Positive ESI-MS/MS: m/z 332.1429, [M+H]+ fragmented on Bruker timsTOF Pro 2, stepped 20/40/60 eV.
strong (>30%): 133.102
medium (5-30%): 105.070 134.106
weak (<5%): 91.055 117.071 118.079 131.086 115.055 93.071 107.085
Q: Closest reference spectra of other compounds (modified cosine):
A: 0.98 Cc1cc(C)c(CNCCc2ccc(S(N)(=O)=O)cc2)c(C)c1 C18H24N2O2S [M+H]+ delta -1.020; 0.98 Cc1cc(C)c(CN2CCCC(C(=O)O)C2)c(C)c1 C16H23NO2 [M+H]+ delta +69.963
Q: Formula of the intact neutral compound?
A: C17H21N3O2S
Q: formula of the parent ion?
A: C17H22N3O2S+
Q: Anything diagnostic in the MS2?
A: 91.055 = benzyl/tropylium
Q: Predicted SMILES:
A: Cc1cc(C)c(CSc2nnc(CN3CCCC3=O)o2)c(C)c1
